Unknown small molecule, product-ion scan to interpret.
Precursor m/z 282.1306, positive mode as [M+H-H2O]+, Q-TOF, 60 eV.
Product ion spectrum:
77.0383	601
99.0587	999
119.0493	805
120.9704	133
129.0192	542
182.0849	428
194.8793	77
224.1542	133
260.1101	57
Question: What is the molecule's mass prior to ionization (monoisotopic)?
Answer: 299.1333
Question: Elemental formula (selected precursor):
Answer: C15H18F2NO2+
Question: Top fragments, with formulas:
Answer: 119.0493 C8H7O+; 99.0587 C6H8F+; 77.0383 C6H5+
Question: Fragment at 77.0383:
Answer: C6H5+
Question: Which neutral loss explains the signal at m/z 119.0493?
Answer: C7H11F2NO
Question: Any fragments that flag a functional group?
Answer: 77.0383 = phenyl
Question: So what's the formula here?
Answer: C15H19F2NO3
Question: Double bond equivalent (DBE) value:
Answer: 6
Question: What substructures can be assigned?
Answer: amide; alcohol; methoxy; benzene ring
Question: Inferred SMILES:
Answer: COc1ccc(NC(=O)C2CCC(F)(F)CC2)cc1CO
